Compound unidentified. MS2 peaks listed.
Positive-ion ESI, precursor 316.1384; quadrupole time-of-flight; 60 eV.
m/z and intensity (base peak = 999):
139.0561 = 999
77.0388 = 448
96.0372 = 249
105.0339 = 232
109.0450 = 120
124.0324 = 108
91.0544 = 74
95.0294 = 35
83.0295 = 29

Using [M+H]+, the arithmetic 316.1384 - 1.0073 gives 315.1311 Da for M.
Mass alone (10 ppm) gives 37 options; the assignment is C15H22FNO3S, error +2.2 ppm, RDBE 5.
Peak-by-peak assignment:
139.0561 C8H8FO+, loss of C7H15NO2S
124.0324 C7H5FO+, loss of C8H18NO2S
109.0450 C7H6F+, loss of C8H17NO3S; fluorobenzyl
105.0339 C7H5O+, loss of C8H18FNO2S
96.0372 C6H5F+, loss of C9H18NO3S
95.0294 C6H4F+, loss of C9H19NO3S
91.0544 C7H7+, loss of C8H16FNO3S; benzyl/tropylium
77.0388 C6H5+, loss of C9H18FNO3S; phenyl
The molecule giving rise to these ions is COc1ccc(CN(C)C2CCCC2S(C)(=O)=O)cc1F (C15H22FNO3S).
